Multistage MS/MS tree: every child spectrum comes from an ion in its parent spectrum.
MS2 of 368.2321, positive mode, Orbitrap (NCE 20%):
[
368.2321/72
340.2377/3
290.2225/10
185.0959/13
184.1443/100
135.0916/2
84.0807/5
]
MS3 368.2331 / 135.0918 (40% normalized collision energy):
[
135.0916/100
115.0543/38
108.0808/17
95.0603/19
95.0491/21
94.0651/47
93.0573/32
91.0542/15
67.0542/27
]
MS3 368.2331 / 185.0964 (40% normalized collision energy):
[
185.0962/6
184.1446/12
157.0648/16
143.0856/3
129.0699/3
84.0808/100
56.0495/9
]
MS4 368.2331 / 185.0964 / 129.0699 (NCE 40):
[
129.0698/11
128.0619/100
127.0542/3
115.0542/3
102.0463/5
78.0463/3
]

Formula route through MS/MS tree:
C22H30N3O2+, minus C14H19NO2 gives C8H11N2+
C22H30N3O2+, minus C9H17N3O gives C13H13O+, minus C3H4O gives C10H9+
1. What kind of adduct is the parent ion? [M+H]+
2. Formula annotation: C22H29N3O2
3. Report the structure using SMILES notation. O=C(C1CC12CCCc1ccccc12)N1CCCC(N2CCNCC2=O)C1
